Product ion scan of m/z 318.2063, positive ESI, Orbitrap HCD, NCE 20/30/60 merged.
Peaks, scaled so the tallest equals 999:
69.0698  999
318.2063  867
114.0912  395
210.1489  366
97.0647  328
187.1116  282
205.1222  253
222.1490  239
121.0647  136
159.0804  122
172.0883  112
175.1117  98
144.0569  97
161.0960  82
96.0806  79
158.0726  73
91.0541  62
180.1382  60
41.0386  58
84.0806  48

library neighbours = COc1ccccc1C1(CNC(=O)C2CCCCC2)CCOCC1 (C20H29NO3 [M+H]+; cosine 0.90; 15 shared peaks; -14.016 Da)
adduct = [M+H]+
formula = C19H27NO3
precursor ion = C19H28NO3+
fragments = 222.1490 C13H20NO2+; 210.1489 C12H20NO2+; 205.1222 C13H17O2+; 187.1116 C13H15O+; 121.0647 C8H9O+; 114.0912 C6H12NO+; 97.0647 C6H9O+; 69.0698 C5H9+
smiles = COc1ccccc1C1(CNC(=O)C2CCCC2)CCOCC1
